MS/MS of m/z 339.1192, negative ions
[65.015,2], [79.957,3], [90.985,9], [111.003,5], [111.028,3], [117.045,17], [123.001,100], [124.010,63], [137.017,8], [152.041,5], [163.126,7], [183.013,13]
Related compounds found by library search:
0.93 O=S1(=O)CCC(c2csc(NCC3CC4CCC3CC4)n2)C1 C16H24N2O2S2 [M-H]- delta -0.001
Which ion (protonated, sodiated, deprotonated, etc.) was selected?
[M-H]-
Which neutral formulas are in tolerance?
C11H16F4N6O2 (-1.8 ppm), C16H24N2O2S2 (-4.2 ppm), C10H22FN6O2PS (+5.3 ppm), C9H18F2N8O2S (+6.8 ppm), C10H22Cl2N8O (-8.5 ppm); 69 CHNOPSFCl formulas within 10 ppm
What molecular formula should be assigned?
C16H24N2O2S2
Which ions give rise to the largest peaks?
152.041 C7H8N2S-, 137.017 C6H5N2S-, 124.010 C5H4N2S-, 123.001 C5H3N2S-, 90.985 C2H3O2S-
List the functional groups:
sulfone; thiazole
Name:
3-{2-[({spiro[2.5]octan-6-yl}methyl)amino]-1,3-thiazol-4-yl}-1lambda6-thiolane-1,1-dione
Best-matching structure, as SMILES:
O=S1(=O)CCC(c2csc(NCC3CCC4(CC3)CC4)n2)C1
Instrument:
Bruker timsTOF Pro 2
Collision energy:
60 eV
Collision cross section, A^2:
190.2
